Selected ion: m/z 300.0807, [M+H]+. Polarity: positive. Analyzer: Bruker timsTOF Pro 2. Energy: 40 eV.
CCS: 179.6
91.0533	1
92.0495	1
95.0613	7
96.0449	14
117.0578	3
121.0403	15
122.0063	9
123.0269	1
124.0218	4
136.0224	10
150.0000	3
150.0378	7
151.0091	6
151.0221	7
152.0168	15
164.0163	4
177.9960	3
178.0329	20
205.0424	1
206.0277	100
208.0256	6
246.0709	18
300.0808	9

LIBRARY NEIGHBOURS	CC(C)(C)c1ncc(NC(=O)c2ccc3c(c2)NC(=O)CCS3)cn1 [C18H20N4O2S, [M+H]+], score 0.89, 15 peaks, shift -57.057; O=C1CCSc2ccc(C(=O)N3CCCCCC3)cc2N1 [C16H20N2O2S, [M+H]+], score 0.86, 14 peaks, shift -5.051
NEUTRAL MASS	299.0728
CANDIDATE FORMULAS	C15H13N3O2S (+1.9 ppm), C11H13N3O7 (-6.4 ppm), C12H17N3O2S2 (-9.3 ppm); 48 CHNOPSFCl formulas within 10 ppm
FORMULA	C15H13N3O2S
SMILES	O=C1CCSc2ccc(C(=O)Nc3cccnc3)cc2N1
